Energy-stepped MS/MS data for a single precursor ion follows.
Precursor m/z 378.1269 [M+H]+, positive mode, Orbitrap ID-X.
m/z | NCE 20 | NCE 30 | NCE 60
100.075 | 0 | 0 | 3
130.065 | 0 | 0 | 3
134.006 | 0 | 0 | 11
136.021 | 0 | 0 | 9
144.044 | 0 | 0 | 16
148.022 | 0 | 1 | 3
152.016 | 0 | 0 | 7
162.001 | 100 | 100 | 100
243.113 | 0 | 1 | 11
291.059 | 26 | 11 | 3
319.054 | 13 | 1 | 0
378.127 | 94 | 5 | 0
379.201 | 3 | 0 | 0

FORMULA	C21H19N3O2S
SMILES	CC(C)NC(=O)Cn1cc(C(=O)c2cc3cccnc3s2)c2ccccc21
